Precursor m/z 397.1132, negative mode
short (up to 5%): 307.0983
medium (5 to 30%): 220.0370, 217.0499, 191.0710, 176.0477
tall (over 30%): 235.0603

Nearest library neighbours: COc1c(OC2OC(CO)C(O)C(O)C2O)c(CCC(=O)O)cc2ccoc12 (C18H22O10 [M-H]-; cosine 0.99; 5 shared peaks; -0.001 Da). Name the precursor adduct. [M-H]-. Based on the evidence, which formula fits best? C18H22O10. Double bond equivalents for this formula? 8. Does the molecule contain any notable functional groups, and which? carboxylic acid; alcohol; methoxy; glycoside; benzene ring; furan. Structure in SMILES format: COc1cc2occc2c(OC2OC(CO)C(O)C(O)C2O)c1CCC(=O)O. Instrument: Orbitrap ID-X. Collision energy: NCE 30.
